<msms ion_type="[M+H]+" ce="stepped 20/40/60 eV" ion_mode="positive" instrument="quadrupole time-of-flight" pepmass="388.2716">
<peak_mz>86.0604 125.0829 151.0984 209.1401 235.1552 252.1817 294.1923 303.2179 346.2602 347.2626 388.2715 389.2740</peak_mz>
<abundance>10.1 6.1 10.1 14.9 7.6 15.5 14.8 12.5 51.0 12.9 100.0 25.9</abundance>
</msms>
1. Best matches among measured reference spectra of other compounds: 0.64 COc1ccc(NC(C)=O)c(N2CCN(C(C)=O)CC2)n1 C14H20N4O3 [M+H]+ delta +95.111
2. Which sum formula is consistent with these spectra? C21H33N5O2
3. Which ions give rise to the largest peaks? 346.2602 C19H32N5O+; 252.1817 C12H22N5O+; 209.1401 C10H17N4O+
4. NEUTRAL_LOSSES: C2H2O (ketene) to 346.2602
5. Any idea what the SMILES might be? CC(=O)N1CCN(c2nnc(C3CC3)n2CC2CCCO2)CC12CCCCC2
6. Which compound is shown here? 1-(4-{5-cyclopropyl-4-[(oxolan-2-yl)methyl]-4H-1,2,4-triazol-3-yl}-1,4-diazaspiro[5.5]undecan-1-yl)ethan-1-one
